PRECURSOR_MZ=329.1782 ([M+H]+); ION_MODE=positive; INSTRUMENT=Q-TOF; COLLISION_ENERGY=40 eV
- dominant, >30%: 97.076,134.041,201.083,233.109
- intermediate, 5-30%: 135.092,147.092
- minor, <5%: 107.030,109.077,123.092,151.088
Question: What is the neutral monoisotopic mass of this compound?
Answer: 328.1699
Question: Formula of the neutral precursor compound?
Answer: C18H21FN4O
Question: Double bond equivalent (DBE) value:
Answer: 10
Question: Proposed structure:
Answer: COC1CC(c2nc(C)c(C)[nH]2)N(Cc2cccc(C#N)c2F)C1
